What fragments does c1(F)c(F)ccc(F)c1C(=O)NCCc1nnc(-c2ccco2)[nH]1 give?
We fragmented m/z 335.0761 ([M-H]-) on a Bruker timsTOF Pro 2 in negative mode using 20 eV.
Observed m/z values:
131.013	7
203.058	100	C9H7N4O2-
204.055	4
